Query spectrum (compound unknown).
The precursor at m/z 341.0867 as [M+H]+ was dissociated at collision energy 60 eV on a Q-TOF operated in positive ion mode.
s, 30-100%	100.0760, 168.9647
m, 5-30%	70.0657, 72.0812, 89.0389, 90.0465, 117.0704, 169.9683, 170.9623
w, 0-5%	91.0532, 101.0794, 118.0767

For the [M+H]+ case the neutral comes to 341.0867 - 1.0073 = 340.0794 Da.
Elemental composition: C15H21BrN2O2, +2.3 ppm, RDBE 6.
Main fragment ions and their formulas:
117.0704 C9H9+, loss of C6H13BrN2O2
100.0760 C5H10NO+, loss of C10H12BrNO; methylene-morpholinium
72.0812 C4H10N+, loss of C11H12BrNO2
70.0657 C4H8N+, loss of C11H14BrNO2
Fragmentation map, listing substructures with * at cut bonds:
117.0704 *c1ccccc1C(*)(C)C
100.0760 *C1COCCN1C
In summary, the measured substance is CN1CCOCC1C(=O)NC(C)(C)c1ccccc1Br, of composition C15H21BrN2O2.
